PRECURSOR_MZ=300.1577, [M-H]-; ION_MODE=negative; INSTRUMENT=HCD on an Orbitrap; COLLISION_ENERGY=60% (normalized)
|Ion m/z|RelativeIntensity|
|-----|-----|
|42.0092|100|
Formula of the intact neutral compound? C14H19N7O
Connectivity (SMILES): n1nc(NCc2ccc3c(c2)n(C)c(=O)n3C)n(CCC)n1
